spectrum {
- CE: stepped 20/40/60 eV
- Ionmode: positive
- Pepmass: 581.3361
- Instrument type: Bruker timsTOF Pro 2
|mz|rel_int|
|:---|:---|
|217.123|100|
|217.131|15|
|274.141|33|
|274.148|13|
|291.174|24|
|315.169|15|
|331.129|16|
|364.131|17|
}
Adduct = [2M+H]+
Neutral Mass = 290.1630
Formula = C16H22N2O3
Smiles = NC(=O)CNC(=O)c1cccc(OCC2CCCCC2)c1
